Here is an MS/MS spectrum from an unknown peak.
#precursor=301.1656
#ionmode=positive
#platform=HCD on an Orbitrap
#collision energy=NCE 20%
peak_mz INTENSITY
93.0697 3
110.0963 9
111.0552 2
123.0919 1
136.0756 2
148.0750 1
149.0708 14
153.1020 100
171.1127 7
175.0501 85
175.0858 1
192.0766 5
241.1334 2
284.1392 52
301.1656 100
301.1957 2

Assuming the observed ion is [M+H]+, M is 301.1656 - 1.0073 = 300.1583 Da.
15 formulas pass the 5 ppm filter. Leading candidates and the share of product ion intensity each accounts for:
C16H20N4O2 -1.0 ppm, 100%
C8H22ClFN8O -2.0 ppm, 49%
C9H20N10S -3.3 ppm, 23%
C9H17FN10O +4.1 ppm, 46%
C13H21FN4O3 -4.8 ppm, 49%
best_formula=C16H20N4O2 ppm_error=-1.0 rdbe=9
Fragments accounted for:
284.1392 C16H18N3O2+, loss of ammonia (H3N)
175.0501 C9H7N2O2+, loss of C7H14N2
153.1020 C8H13N2O+, loss of C8H8N2O
149.0708 C8H9N2O+, loss of C8H12N2O
110.0963 C7H12N+, loss of C9H9N3O2
Fragment-to-structure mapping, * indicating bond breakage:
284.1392 *C12CCCC1CN(C(=O)c1occc1-c1cnn(C)c1)C2
175.0501 *C(=O)c1occc1-c1cnn(C)c1
153.1020 *C(=O)N1CC2CCCC2(N)C1
149.0708 *c1occc1-c1cnn(C)c1
Verdict: 2-[3-(1-methyl-1H-pyrazol-4-yl)furan-2-carbonyl]-octahydrocyclopenta[c]pyrrol-3a-amine, formula C16H20N4O2, SMILES Cn1cc(-c2ccoc2C(=O)N2CC3CCCC3(N)C2)cn1.
